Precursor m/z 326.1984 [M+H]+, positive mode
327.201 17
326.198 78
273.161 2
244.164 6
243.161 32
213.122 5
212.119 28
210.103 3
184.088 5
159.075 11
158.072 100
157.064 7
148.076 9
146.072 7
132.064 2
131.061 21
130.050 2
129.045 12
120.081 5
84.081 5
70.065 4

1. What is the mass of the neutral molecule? 325.1903
2. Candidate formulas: C18H23N5O (+2.7 ppm), C14H31NO5S (-3.6 ppm), C16H33Cl2NO (-8.6 ppm); 21 CHNOPSFCl formulas within 10 ppm
3. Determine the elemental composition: C18H23N5O
4. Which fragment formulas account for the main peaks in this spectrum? 243.161 C14H19N4+; 212.119 C13H14N3+; 158.072 C9H8N3+; 148.076 C9H10NO+; 146.072 C8H8N3+; 131.061 C8H7N2+; 129.045 C8H5N2+; 84.081 C5H10N+
5. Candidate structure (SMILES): C=CCNC(=O)N(C)C1CCN(c2ncnc3ccccc23)CC1
6. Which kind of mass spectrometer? Bruker timsTOF Pro 2
7. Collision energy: stepped 20/40/60 eV
8. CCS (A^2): 178.2
